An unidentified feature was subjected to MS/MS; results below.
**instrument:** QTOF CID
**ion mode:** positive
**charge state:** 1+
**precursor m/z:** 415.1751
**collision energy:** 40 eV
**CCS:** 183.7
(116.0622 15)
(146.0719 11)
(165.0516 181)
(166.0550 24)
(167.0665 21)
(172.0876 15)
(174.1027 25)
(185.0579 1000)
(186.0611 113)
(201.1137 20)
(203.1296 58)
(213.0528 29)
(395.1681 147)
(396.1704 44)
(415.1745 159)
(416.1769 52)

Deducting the [M+H]+ adduct from the precursor gives 415.1751 - 1.0073 = 414.1678 Da.
Of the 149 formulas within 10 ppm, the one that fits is C22H21F3N4O (+2.6 ppm, RDBE 13).
Fragment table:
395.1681 C22H21F2N4O+, loss of hydrogen fluoride (FH)
203.1296 C11H15N4+, loss of C11H7F3O
185.0579 C10H8F3+, loss of C12H14N4O
165.0516 C10H7F2+, loss of C12H15FN4O
The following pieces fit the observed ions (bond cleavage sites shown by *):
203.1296 *N1CCCC(c2nnc3ccccn23)C1
185.0579 *C1(c2cccc(C(F)(F)F)c2)CC1
Final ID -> O=C(N1CCCC(c2nnc3ccccn23)C1)C1(c2cccc(C(F)(F)F)c2)CC1 | C22H21F3N4O
